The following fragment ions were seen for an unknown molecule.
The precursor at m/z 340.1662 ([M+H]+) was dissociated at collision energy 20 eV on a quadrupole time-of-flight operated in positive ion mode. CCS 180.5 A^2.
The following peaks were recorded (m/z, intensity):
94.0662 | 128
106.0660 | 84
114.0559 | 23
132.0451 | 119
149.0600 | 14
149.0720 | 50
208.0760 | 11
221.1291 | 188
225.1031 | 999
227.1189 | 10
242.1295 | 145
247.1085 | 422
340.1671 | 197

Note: [M+H]+ assumed; M = 340.1662 - 1.0073 = 339.1589 Da.
Candidates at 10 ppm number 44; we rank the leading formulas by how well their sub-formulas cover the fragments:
C19H21N3O3 +1.9 ppm, 100%
C13H22N7O2P +4.9 ppm, 100%
C12H18FN9O2 +6.4 ppm, 100%
C9H19F2N9O3 +3.0 ppm, 91%
C15H25F3NO2P +4.2 ppm, 91%
Fragment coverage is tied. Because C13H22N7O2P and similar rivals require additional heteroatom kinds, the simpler C19H21N3O3 is chosen (+1.9 ppm; RDBE 11).
Product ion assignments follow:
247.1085 C13H15N2O3+, loss of C6H7N
242.1295 C14H16N3O+, loss of C5H6O2
225.1031 C14H13N2O+, loss of C5H9NO2
221.1291 C12H17N2O2+, loss of C7H5NO
132.0451 C8H6NO+, loss of C11H16N2O2
106.0660 C7H8N+, loss of C12H14N2O3
94.0662 C6H8N+, loss of C13H14N2O3
Possible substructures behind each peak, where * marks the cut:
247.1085 *C(=O)Nc1cccc(CNC(=O)C2CCOC2)c1
242.1295 *NCc1cccc(NC(=O)Nc2ccccc2)c1
225.1031 *Cc1cccc(NC(=O)Nc2ccccc2)c1
221.1291 *Nc1cccc(CNC(=O)C2CCOC2)c1
Output: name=N-({3-[(phenylcarbamoyl)amino]phenyl}methyl)oxolane-3-carboxamide; formula=C19H21N3O3; smiles=O=C(Nc1ccccc1)Nc1cccc(CNC(=O)C2CCOC2)c1
